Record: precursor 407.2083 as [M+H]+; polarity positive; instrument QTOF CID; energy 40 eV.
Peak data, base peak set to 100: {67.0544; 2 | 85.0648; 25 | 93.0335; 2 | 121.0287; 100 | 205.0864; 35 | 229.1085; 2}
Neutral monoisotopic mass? 406.2005. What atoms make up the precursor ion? C23H27N4O3+. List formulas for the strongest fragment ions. 205.0864 C12H13O3+, 121.0287 C7H5O2+, 85.0648 C5H9O+. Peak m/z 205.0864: C12H13O3+. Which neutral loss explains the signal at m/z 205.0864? C11H14N4. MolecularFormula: C23H26N4O3. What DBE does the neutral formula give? 13. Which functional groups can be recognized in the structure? amide, benzene ring, pyridine, piperidine. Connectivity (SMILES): O=C(c1ccc(OCC2CCCO2)cc1)N1CCC(c2nnc3ccccn23)CC1.
